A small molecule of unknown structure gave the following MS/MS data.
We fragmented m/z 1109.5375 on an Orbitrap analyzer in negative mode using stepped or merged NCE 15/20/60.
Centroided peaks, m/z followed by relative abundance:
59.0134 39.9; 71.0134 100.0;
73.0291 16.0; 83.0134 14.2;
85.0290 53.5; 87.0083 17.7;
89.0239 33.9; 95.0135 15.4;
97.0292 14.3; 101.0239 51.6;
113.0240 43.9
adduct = [M+HCOO]-
neutral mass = 1064.5403
diagnostic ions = 113.0240 = hexuronic-acid or hexose ring fragment, 59.0134 = acetate or sugar cross-ring ion
formula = C51H84O23
class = Lipids and lipid-like molecules > Steroids and steroid derivatives > Steroidal glycosides
name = Protodeltonin
smiles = C12(C)CCC(OC3OC(CO)C(OC4OC(CO)C(O)C(O)C4O)C(O)C3OC3OC(C)C(O)C(O)C3O)CC1=CCC1C2CCC2(C)C1CC1OC(O)(CCC(C)COC3OC(CO)C(O)C(O)C3O)C(C)C12
reported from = Balanites aegyptiaca, Trigonella foenum-graecum, among others
